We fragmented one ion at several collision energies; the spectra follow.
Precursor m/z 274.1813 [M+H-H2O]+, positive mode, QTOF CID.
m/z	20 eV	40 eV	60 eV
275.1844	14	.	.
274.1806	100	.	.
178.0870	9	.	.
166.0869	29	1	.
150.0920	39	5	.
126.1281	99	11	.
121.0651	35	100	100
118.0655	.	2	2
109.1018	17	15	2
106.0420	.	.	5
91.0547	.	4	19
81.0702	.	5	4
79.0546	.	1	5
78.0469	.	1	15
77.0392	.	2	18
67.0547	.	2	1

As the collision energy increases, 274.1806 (C17H24NO2+) gives way to 121.0651 (C8H9O+) as the dominant ion.
Label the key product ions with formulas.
166.0869 C9H12NO2+, 150.0920 C9H12NO+, 126.1281 C8H16N+, 121.0651 C8H9O+, 109.1018 C8H13+, 91.0547 C7H7+, 78.0469 C6H6+, 77.0392 C6H5+
Molecular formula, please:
C17H25NO3
Structural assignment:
c1cc(OC)ccc1CC(=O)NCC1(O)CCCCCC1
